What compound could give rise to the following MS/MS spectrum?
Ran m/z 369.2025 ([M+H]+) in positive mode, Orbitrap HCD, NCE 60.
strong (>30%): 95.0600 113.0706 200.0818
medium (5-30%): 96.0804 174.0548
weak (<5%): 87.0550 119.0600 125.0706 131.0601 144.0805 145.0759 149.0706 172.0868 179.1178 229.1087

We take [M+H]+, so the intact neutral weighs 369.2025 - 1.0073 = 368.1952 Da.
Q: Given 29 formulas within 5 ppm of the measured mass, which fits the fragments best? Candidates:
C14H25ClN10 0.0 ppm, 78%
C19H24N6O2 -2.3 ppm, 100%
C10H26FN10O2P -2.6 ppm, 97%
C11H26ClFN10O -3.1 ppm, 94%
C12H29FN8S2 +3.2 ppm, 76%
Assigned: C19H24N6O2; ppm error -2.3; rings + double bonds 11.
Fragment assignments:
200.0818 C11H10N3O+, loss of C8H15N3O
172.0868 C10H10N3+, loss of C9H15N3O2
113.0706 C5H9N2O+, loss of C14H16N4O
96.0804 C6H10N+, loss of C13H15N5O2
95.0600 C5H7N2+, loss of C14H18N4O2
Formula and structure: C19H24N6O2; Cc1cc(C)n(-c2ccc(C(=O)N3CCC(N4CCNC4=O)CC3)cn2)n1
